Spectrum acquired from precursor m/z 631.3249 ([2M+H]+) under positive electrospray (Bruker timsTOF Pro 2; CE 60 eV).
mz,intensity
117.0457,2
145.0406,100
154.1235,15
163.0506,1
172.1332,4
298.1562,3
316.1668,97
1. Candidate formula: C17H21N3O3
2. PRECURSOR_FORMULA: C34H43N6O6+
3. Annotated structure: O=C(c1cc2cccnc2[nH]1)N1CC(O)CC2(CCOCC2)C1
4. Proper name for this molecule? 2-{1H-pyrrolo[2,3-b]pyridine-2-carbonyl}-9-oxa-2-azaspiro[5.5]undecan-4-ol
